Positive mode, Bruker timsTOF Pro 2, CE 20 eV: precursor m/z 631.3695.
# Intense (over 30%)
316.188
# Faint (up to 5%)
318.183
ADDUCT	[2M+H]+
FORMULA	C15H21N7O
